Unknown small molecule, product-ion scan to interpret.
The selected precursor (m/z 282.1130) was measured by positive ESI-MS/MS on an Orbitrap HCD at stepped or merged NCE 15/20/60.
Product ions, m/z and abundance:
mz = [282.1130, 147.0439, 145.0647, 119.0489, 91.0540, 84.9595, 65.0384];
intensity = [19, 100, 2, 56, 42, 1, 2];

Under [M+H-H2O]+, neutral M equals 282.1130 + 17.0033 = 299.1163 Da.
Filtering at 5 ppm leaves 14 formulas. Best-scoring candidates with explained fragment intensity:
C10H17N7O2S -0.5 ppm, 50%
C8H19FN5O4P +1.4 ppm, 72%
C17H17NO4 +1.8 ppm, 99%
C14H18FNO5 -2.0 ppm, 99%
C12H18ClN5O2 +4.6 ppm, 99%
Tie-break: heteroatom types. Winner C17H17NO4 (+1.8 ppm, RDBE 10); runner-up C14H18FNO5 needs more element kinds.
Reading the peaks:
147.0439 C9H7O2+, loss of C8H9NO; coumaroyl acylium
119.0489 C8H7O+, loss of C9H9NO2
91.0540 C7H7+, loss of C10H9NO3; benzyl/tropylium
The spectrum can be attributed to N-trans-p-Coumaroyloctopamine, C17H17NO4, O=C(C=Cc1ccc(O)cc1)NCC(O)c1ccc(O)cc1.
